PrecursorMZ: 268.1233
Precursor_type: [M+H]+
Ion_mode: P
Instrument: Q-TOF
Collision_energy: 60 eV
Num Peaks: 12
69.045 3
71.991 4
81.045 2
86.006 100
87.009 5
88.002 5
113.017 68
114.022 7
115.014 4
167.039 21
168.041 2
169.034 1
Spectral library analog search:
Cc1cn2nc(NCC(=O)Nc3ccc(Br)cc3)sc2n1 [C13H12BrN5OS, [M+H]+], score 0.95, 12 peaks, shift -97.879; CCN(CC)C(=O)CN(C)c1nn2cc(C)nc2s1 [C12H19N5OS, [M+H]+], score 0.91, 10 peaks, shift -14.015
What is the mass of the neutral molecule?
267.1154
Formulas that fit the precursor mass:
C11H23ClNO2P (+2.0 ppm), C11H17N5OS (+2.4 ppm), C10H19ClFN3O2 (+3.9 ppm), C8H15F2N5O3 (+6.5 ppm); 15 CHNOPSFCl formulas within 10 ppm
Proposed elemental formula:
C11H17N5OS
Which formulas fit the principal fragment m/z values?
167.039 C6H7N4S+
Structure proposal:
Cc1cn2nc(NCC(=O)NC(C)(C)C)sc2n1
